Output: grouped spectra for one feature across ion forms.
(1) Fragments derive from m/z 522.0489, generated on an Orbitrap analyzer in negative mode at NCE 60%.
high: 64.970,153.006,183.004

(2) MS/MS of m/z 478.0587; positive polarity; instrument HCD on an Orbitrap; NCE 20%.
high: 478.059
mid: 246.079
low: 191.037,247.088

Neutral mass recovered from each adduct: 477.0507 from 522.0489 as [M+HCOO]-; 477.0514 from 478.0587 as [M+H]+.
formula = C19H16ClN5O6S
fragments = from the [M+HCOO]- precursor, 64.970 HO2S-
name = VR23
smiles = O=[N+]([O-])c1ccc(S(=O)(=O)N2CCN(c3ccnc4cc(Cl)ccc34)CC2)c([N+](=O)[O-])c1
